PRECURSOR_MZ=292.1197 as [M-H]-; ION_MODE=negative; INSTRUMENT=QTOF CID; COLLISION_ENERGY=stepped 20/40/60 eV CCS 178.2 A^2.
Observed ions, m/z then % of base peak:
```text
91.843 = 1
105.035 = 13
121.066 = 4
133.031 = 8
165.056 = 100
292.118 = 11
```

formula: C15H19NO5
smiles: COCc1ccccc1C(=O)N1CCOC(CC(=O)O)C1
